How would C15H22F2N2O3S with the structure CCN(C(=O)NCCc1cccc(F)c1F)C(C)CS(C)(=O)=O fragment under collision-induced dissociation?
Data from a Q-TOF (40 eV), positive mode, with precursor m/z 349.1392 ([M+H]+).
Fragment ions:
HIGH (above 30% of base peak) at m/z 72.082 [C4H10N+] / 86.098 [C5H12N+] / 166.091 [C6H16NO2S+].
MID (5-30%) at m/z 95.017 [C2H7O2S+] / 121.034 [C4H9O2S+] / 141.052 [C8H7F2+].
